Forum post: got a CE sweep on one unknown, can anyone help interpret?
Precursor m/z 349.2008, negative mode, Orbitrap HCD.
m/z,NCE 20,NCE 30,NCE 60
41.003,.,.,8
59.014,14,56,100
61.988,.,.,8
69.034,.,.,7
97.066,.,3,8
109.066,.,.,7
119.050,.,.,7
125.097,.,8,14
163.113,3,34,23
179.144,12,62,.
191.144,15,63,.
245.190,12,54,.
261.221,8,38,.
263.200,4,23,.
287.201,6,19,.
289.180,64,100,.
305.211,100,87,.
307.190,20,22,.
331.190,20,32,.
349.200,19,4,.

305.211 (C19H29O3-) dominates at low energy and 59.014 (C2H3O2-) at high energy.
1. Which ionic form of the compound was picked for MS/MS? [M-H]-
2. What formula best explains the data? C20H30O5
3. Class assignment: Lipids and lipid-like molecules > Fatty Acyls > Eicosanoids
4. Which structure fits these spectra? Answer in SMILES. CCC=CCC1C(=O)C=CC1(CCCCCCCC(=O)O)OC(C)=O
5. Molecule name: 2-Cyclopentene-1-octanoic acid, 1-(acetyloxy)-4-oxo-5-[(2Z)-2-penten-1-yl]-
